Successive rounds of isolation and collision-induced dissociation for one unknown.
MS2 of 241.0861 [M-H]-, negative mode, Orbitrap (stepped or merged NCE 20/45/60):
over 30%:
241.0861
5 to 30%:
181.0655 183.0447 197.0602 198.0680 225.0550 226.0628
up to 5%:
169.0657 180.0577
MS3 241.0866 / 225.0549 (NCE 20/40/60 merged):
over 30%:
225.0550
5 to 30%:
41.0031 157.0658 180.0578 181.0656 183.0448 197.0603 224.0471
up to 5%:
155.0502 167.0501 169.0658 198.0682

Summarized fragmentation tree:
C15H13O3-, minus CH4 gives C14H9O3-
FORMULA	C15H14O3
CLASS	Phenylpropanoids and polyketides > Stilbenes
NP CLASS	Shikimates and Phenylpropanoids / Stilbenoids
SMILES	COc1cc(O)cc(C=Cc2cccc(O)c2)c1
NAME	Thunalbene
